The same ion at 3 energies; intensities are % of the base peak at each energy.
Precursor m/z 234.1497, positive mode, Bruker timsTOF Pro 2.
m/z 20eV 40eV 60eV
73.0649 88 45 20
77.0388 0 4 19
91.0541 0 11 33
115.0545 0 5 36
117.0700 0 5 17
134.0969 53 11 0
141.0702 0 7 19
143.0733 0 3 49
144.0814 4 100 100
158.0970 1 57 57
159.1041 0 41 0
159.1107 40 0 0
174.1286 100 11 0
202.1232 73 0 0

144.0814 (C10H10N+) becomes the base peak at high energy, while 174.1286 (C12H16N+) holds that role at low energy.
- Ionization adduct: [M+H-H2O]+
- From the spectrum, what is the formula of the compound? C14H21NO3
- Can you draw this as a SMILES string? N(C(=O)C(C)(C)OC)c1cc(CO)c(C)cc1C
